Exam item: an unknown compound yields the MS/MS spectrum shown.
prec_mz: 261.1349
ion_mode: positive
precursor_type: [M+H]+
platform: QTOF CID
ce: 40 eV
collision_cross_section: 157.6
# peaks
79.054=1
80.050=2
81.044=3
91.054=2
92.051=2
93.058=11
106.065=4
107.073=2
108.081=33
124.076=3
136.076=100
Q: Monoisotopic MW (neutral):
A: 260.1273
Q: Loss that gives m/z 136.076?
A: C5H7N3O
Q: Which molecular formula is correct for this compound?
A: C13H16N4O2
Q: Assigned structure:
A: N(Cc1c(C)cc(C)[nH]c1=O)C(=O)Cn1cccn1
